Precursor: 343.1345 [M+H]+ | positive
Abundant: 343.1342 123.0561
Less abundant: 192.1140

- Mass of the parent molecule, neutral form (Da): 342.1263
- Empirical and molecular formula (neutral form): C16H18N6OS
- Assigned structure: Cc1c(C(=O)N2CCN(c3ncnc4sccc34)CC2)cnn1C
- MS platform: Bruker timsTOF Pro 2
- CE: stepped 20/40/60 eV
- Collision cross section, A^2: 183.6
